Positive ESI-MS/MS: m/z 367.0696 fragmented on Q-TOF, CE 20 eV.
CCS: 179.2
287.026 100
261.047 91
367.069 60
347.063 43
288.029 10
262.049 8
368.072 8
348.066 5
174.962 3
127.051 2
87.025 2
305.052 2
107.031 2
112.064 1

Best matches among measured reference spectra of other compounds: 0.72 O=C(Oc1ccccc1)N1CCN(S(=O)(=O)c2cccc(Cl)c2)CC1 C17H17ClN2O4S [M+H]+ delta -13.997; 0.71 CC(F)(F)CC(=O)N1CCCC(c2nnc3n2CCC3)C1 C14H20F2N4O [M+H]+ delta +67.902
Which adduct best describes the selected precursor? [M+H]+
What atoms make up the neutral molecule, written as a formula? C14H17ClF2N2O3S
Structural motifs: amide; sulfonamide; benzene ring; piperazine; aryl chloride
Structure, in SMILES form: CC(F)(F)CC(=O)N1CCN(S(=O)(=O)c2cccc(Cl)c2)CC1
